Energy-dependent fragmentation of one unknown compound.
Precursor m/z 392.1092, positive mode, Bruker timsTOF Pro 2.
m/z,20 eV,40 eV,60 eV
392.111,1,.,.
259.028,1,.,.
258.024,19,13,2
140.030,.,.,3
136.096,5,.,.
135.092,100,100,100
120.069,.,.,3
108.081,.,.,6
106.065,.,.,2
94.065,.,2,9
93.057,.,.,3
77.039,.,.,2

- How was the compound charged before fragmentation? [M+H]+
- Which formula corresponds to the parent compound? C18H16ClF2N5O
- Any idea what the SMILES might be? Cn1ncc2c1CCCC2Nc1cnn(-c2ccc(F)cc2F)c(=O)c1Cl
